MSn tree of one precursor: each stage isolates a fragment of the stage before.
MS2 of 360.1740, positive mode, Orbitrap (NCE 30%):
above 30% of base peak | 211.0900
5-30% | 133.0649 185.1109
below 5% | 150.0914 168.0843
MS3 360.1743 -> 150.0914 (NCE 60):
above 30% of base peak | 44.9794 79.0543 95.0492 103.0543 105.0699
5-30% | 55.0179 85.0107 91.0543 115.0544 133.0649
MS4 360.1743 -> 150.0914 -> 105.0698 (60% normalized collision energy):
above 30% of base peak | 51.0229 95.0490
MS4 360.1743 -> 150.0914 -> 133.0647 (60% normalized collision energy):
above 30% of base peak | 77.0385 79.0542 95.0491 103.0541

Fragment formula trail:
C19H26N3O2S+ -(C10H14N2OS)-> C9H12NO+ -(CH3NO)-> C8H9+
C19H26N3O2S+ -(C10H14N2OS)-> C9H12NO+ -(H3N)-> C9H9O+
ADDUCT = [M+H]+
FORMULA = C19H25N3O2S
SMILES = CC(C)(C)c1nc(CCNC(=O)NC2c3ccccc3CC2O)cs1
